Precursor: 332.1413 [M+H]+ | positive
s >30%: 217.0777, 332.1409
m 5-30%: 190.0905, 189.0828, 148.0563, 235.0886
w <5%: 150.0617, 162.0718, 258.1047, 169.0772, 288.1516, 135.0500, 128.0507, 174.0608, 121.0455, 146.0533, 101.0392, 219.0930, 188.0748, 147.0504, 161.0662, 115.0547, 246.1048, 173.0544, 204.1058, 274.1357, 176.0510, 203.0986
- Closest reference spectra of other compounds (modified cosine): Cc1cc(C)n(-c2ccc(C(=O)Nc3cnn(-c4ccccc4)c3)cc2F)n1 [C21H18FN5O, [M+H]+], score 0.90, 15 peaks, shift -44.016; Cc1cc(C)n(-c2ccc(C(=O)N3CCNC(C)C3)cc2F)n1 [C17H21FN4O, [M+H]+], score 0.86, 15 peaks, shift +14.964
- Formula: C17H18FN3O3
- Write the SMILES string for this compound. Cc1cc(C)n(-c2ccc(C(=O)N(CC(=O)O)C3CC3)cc2F)n1
- Instrument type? Bruker timsTOF Pro 2
- Which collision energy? 20/40/60 eV combined
- CCS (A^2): 180.4
